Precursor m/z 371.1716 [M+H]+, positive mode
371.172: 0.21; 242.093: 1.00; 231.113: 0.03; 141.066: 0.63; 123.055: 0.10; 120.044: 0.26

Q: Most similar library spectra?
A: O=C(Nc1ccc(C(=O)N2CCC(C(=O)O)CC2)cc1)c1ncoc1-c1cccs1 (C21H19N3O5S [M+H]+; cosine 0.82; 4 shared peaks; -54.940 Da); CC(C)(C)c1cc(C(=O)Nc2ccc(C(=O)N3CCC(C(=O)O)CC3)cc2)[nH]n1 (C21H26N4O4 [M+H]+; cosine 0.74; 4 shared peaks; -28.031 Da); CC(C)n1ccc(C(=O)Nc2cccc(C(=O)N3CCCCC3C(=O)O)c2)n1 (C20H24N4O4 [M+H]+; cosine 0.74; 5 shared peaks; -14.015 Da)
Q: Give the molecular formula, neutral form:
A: C19H22N4O4
Q: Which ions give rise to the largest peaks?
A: 242.093 C13H12N3O2+; 123.055 C6H7N2O+; 120.044 C7H6NO+
Q: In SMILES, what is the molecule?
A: N1(C(=O)c2ccc(NC(=O)c3cc(C)n(C)n3)cc2)CCC(C(=O)O)CC1
Q: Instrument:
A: Orbitrap ID-X
Q: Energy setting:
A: NCE 20%
